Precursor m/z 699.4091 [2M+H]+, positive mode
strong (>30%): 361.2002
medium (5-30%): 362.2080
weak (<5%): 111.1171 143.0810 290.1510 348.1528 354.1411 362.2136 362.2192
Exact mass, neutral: 349.2002. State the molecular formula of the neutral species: C18H27N3O4. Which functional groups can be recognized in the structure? amide, alcohol. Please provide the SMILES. C(NC(=O)C1(C2CC2)CCOCC1)C1CC(c2nc(C)no2)CC1O. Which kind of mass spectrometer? Bruker timsTOF Pro 2. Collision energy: 20/40/60 eV combined.
